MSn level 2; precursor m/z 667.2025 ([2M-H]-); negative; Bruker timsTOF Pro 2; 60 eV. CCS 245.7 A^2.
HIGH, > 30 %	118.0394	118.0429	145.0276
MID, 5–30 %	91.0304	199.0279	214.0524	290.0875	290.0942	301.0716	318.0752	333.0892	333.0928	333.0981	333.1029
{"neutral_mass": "334.1041", "formula": "C16H13F3N4O", "name": "N-{1-[3-(trifluoromethyl)phenyl]ethyl}-[1,2,4]triazolo[4,3-a]pyridine-6-carboxamide", "smiles": "CC(NC(=O)c1ccc2nncn2c1)c1cccc(C(F)(F)F)c1"}
